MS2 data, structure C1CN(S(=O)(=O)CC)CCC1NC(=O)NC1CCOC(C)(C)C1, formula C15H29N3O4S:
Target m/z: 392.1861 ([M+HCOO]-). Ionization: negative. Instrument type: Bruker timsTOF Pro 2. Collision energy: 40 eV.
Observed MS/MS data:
|mass|relative abundance|annotation|
|---:|---:|---:|
|63.961|4|O2S-|
|93.002|23|C2H5O2S-|
|163.054|7|C5H11N2O2S-|
|191.085|100|C7H15N2O2S-|
Ion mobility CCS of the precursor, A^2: 207.7
